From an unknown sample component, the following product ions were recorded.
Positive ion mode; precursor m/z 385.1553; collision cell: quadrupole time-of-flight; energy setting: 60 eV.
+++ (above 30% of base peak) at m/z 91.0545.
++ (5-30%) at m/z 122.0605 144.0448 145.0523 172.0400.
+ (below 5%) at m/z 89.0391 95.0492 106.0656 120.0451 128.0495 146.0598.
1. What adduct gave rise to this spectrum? [M+H]+
2. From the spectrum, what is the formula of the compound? C24H20N2O3
3. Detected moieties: amide, benzene ring, pyridine
4. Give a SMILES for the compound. O=C(NCc1ccc(OCc2ccccc2)cc1)c1c[nH]c(=O)c2ccccc12
